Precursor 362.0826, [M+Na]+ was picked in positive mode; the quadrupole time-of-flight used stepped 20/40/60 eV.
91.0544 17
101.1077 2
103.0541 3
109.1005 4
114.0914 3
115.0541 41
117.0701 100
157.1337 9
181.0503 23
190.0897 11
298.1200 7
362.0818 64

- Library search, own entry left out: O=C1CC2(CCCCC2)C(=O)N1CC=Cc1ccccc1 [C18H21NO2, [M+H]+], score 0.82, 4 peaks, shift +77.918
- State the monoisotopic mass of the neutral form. 339.0929
- Determine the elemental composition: C19H17NO3S
- Precursor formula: C19H17NNaO3S+
- SMILES: O=S(=O)(CC=Cc1ccccc1)Cc1coc(-c2ccccc2)n1
